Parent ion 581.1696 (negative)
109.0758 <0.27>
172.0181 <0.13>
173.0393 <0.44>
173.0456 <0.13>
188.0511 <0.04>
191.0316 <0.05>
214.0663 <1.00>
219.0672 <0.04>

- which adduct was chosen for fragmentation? [2M-H]-
- Candidate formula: C10H17N3O5S
- What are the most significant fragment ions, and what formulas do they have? 173.0393 C6H9N2O2S-; 172.0181 C5H6N3O2S-; 109.0758 C6H9N2-
- Structure, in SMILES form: COCC(NS(=O)(=O)c1cnn(C(C)C)c1)C(=O)O
- Instrument: Bruker timsTOF Pro 2
- Collision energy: 60 eV
- Collision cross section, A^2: 221.3
